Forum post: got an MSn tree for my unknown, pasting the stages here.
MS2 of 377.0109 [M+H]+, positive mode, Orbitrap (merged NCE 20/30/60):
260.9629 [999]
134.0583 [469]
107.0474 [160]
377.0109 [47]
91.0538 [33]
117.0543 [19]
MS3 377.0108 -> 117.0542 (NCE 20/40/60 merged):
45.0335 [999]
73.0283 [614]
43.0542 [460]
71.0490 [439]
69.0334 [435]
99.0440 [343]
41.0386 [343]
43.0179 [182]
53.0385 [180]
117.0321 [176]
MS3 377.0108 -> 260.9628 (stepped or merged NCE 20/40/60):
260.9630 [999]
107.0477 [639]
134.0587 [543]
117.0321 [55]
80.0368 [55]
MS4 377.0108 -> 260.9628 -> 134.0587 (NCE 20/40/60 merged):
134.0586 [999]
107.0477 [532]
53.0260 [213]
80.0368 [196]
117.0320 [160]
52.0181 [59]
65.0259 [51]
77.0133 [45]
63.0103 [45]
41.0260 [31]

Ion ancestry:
C11H14IN4O3+ -(C6H5IN4)-> C5H9O3+
C11H14IN4O3+ -(C5H8O3)-> C6H6IN4+ -(I)-> C6H6N4+
{"formula": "C11H13IN4O3", "smiles": "Nc1ncnc2c1c(I)cn2C1CC(O)C(CO)O1"}
